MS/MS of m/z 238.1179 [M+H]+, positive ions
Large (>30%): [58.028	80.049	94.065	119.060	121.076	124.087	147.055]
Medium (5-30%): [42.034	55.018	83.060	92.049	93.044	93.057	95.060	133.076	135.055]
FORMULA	C11H15N3O3
GROUPS	carboxylic acid, lactam, pyrazole
SMILES	CN1C(=O)CCC(C(=O)O)C1c1cnn(C)c1
INSTRUMENT	Orbitrap ID-X
COLLISION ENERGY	60% (normalized)
